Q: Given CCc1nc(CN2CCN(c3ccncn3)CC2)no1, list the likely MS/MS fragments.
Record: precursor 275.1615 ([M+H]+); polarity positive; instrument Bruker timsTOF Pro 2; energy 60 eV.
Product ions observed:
```
MZ 68.050 INT 12 [C4H6N+]
MZ 69.045 INT 16 [C3H5N2+]
MZ 78.034 INT 17 [C5H4N+]
MZ 79.029 INT 52 [C4H3N2+]
MZ 80.037 INT 22 [C4H4N2+]
MZ 80.050 INT 12 [C5H6N+]
MZ 81.045 INT 29 [C4H5N2+]
MZ 93.046 INT 17 [C5H5N2+]
MZ 94.053 INT 12 [C5H6N2+]
MZ 95.061 INT 100 [C5H7N2+]
MZ 107.061 INT 22 [C6H7N2+]
MZ 108.057 INT 61 [C5H6N3+]
MZ 120.057 INT 35 [C6H6N3+]
MZ 122.072 INT 71 [C6H8N3+]
MZ 133.064 INT 10
MZ 148.088 INT 69 [C8H10N3+]
```
